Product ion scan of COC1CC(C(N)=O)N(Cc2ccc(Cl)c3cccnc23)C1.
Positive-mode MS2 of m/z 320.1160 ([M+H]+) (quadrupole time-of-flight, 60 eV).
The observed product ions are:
(176.0271, 80) "C10H7ClN+", (150.0115, 3), (141.0583, 100) "C10H7N+", (140.0508, 8) "C10H6N+", (114.0473, 6)
